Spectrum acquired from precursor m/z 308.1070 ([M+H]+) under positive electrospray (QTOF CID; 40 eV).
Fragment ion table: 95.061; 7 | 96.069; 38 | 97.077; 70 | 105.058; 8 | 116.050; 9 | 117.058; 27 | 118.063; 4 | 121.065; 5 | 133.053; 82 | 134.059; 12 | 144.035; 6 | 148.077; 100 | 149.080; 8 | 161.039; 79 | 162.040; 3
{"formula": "C14H17N3O3S", "smiles": "COc1ccc2c(c1)CCN2S(=O)(=O)c1c(C)n[nH]c1C"}
